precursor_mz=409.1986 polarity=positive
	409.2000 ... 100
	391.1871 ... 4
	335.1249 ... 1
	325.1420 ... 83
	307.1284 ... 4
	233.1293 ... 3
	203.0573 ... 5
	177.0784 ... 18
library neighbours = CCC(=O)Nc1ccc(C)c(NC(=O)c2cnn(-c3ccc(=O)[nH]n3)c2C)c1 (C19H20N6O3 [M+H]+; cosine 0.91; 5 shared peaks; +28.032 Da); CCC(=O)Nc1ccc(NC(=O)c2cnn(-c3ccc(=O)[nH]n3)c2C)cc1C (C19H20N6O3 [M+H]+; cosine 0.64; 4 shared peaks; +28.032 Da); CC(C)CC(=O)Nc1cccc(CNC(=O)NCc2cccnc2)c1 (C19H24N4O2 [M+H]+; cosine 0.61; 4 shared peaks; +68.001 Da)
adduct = [M+H]+
candidate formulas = C21H24N6O3 (+0.8 ppm), C16H33ClF3N2O2P (-1.7 ppm), C23H30F2O2S (-5.2 ppm), C18H33F5S2 (-7.5 ppm), C10H30ClFN10O2S (-8.1 ppm); 114 CHNOPSFCl formulas within 10 ppm
formula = C21H24N6O3
smiles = Cc1ccc(NC(=O)C(C)(C)C)cc1NC(=O)c1cnn(-c2ccc(=O)[nH]n2)c1C
instrument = Bruker timsTOF Pro 2
collision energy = 20 eV
ccs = 207.3
